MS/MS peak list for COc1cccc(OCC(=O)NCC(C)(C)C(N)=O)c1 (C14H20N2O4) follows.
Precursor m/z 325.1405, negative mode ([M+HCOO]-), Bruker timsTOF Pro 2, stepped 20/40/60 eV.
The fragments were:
Strong, 30-100% at m/z 144.0662 [C6H10NO3-]	279.1348 [C14H19N2O4-].
Medium, 5-30% at m/z 108.0217 [C6H4O2-]	123.0445 [C7H7O2-]	222.1132 [C12H16NO3-].
Weak, 0-5% at m/z 74.0249 [C2H4NO2-]	86.0615 [C4H8NO-]	261.1242 [C14H17N2O3-].
